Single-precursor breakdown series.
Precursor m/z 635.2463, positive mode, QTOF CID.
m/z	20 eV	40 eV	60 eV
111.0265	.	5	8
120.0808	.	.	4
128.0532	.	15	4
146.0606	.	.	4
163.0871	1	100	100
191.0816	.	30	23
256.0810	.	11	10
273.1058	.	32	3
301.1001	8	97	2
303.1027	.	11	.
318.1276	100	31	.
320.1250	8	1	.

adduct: [2M+H]+
fragments: 273.1058 C15H17N2OS+; 191.0816 C10H11N2O2+; 163.0871 C9H11N2O+; 128.0532 C6H10NS+
formula: C16H19N3O2S
smiles: CC(Nc1cccc(C(N)=O)c1)C(=O)NCCc1cccs1
name: 3-[(1-{[2-(thiophen-2-yl)ethyl]carbamoyl}ethyl)amino]benzamide
